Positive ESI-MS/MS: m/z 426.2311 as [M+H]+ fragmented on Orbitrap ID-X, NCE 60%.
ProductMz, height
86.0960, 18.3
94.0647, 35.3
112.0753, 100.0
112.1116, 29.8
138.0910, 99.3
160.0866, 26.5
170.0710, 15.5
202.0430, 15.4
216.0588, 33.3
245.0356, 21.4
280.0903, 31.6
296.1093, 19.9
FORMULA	C23H31N5OS
SMILES	O=C(NCCN1CCCCC1)C1CCN(c2nccnc2Sc2ccccc2)CC1
NAME	1-[3-(PHENYLSULFANYL)PYRAZIN-2-YL]-N-[2-(PIPERIDIN-1-YL)ETHYL]PIPERIDINE-4-CARBOXAMIDE
